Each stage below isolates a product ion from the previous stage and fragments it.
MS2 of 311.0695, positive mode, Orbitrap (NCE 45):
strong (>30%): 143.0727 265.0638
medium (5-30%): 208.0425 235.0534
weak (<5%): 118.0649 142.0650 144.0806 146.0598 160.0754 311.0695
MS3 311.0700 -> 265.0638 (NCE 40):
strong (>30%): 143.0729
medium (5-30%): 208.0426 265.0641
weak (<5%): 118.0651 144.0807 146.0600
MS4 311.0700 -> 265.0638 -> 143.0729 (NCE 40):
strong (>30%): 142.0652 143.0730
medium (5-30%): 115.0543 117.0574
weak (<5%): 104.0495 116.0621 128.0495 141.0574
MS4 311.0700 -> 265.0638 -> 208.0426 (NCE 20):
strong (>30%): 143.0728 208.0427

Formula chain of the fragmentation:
C13H15N2O5S+ -(CH2O2)-> C12H13N2O3S+ -(C2H4NO3S)-> C10H9N+
C13H15N2O5S+ -(CH2O2)-> C12H13N2O3S+ -(C2H3NO)-> C10H10NO2S+
{"adduct": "[M+H]+", "formula": "C13H14N2O5S", "smiles": "c1cc(S(=O)(=O)NCC(O)C(=O)O)c2cccnc2c1C"}
